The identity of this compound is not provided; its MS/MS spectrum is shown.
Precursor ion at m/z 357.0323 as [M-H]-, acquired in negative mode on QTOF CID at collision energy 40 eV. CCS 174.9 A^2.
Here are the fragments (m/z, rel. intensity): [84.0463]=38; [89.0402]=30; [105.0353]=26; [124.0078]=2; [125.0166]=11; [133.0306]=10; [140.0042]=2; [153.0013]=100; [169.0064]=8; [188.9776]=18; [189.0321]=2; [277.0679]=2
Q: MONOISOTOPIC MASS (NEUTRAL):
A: 358.0390
Q: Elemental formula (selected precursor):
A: C14H14ClN2O5S-
Q: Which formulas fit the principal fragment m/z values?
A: 188.9776 C7H6ClO2S-; 153.0013 C7H5O2S-; 105.0353 C7H5O-; 89.0402 C7H5-; 84.0463 C4H6NO-
Q: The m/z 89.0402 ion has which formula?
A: C7H5-
Q: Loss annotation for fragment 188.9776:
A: C7H8N2O3
Q: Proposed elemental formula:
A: C14H15ClN2O5S
Q: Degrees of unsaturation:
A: 8
Q: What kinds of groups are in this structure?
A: carboxylic acid, aniline nitrogen, sulfonamide, benzene ring, aryl chloride
Q: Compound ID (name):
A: 3-chloro-5-[(5-ethyl-3-methyl-1,2-oxazol-4-yl)sulfamoyl]-2-methylbenzoic acid
Q: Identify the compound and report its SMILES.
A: CCc1onc(C)c1NS(=O)(=O)c1cc(Cl)c(C)c(C(=O)O)c1
